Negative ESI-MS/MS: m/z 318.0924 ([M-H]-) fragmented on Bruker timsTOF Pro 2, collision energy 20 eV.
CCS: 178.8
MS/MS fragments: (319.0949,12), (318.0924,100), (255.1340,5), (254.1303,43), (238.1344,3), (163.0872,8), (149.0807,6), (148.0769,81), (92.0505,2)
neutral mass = 319.0991
candidate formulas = C15H17N3O3S (+1.9 ppm), C12H15F6NO2 (-3.2 ppm), C9H18N7O2PS (+5.2 ppm), C10H23FNO5PS (-6.8 ppm); 60 CHNOPSFCl formulas within 10 ppm
formula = C15H17N3O3S
smiles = S(=O)(=O)(Nc1ccc(C)cn1)c1ccc(NC(=O)CC)cc1
